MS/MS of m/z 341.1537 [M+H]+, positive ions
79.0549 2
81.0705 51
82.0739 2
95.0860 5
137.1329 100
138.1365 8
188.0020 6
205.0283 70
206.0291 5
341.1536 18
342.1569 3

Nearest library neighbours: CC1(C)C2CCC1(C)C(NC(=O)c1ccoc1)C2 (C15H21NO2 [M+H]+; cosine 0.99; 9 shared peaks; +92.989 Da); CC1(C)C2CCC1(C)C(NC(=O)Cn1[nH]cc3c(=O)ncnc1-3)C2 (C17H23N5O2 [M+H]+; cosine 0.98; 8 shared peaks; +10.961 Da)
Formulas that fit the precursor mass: C16H24N2O4S (+2.2 ppm), C14H29O5PS (-2.7 ppm), C19H21ClN4 (+2.8 ppm), C17H25FN2S2 (+6.2 ppm), C15H27F2O2PS (+7.9 ppm); 60 CHNOPSFCl formulas within 10 ppm
Provide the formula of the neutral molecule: C16H24N2O4S
Putative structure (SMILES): CC1(C)C2CCC1(C)C(NC(=O)c1coc(CS(C)(=O)=O)n1)C2
Which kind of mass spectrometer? Bruker timsTOF Pro 2
Energy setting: 20 eV
CCS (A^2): 184.9
